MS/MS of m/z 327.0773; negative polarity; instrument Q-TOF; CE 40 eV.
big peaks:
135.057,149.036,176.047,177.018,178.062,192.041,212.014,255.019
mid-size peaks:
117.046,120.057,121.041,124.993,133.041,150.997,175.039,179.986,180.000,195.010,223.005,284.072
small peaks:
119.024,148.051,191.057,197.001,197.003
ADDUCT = [M-H]-
FRAGMENTS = 255.019 C8H7N4O4S-; 212.014 C7H6N3O3S-; 178.062 C8H8N3O2-; 176.047 C8H6N3O2-; 120.057 C6H6N3-
FORMULA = C12H16N4O5S
RDBE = 7
SMILES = CCC(CO)NS(=O)(=O)c1cnc2c(c1)c(=O)[nH]c(=O)n2C
